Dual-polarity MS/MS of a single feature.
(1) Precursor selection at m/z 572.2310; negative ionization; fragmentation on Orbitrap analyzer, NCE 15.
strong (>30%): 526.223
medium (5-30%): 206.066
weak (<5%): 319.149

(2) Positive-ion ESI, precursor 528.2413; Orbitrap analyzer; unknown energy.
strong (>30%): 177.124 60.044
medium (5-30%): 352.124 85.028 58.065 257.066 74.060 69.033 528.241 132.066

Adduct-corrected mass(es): 527.2328 from 572.2310 as [M+HCOO]-; 527.2340 from 528.2413 as [M+H]+.
formula: C20H37N3O13
fragments: from the [M+HCOO]- precursor, 526.223 C20H36N3O13-
smiles: CNC1CC(N)C(O)C(OC2OC(CO)C(O)C3OC4(OC(C(N)CO)C(O)C(O)C4O)OC23)C1O
name: hygromycin b
